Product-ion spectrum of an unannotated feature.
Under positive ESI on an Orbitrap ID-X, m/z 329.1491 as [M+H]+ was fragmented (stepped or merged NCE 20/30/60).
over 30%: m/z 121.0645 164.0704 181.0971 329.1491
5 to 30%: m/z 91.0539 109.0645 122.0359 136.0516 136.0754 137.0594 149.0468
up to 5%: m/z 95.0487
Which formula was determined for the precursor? C18H21N2O4+. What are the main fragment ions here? 181.0971 C9H13N2O2+, 164.0704 C9H10NO2+, 121.0645 C8H9O+. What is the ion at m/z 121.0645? C8H9O+. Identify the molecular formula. C18H20N2O4. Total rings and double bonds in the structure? 10. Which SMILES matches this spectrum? COc1ccc(CC(=O)NN=Cc2cccc(OC)c2OC)cc1. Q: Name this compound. N'-(2,3-dimethoxybenzylidene)-2-(4-methoxyphenyl)acetohydrazide.
